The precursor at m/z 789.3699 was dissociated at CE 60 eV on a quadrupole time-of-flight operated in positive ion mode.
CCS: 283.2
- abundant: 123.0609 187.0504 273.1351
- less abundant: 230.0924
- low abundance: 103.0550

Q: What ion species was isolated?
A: [2M+H]+
Q: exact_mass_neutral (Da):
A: 394.1805
Q: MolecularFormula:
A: C22H23FN4O2
Q: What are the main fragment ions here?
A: 273.1351 C14H17N4O2+, 187.0504 C10H7N2O2+, 123.0609 C8H8F+
Q: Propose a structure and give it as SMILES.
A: Cc1nnc(-c2cccc(C(=O)N3CCN(C(C)c4cccc(F)c4)CC3)c2)o1
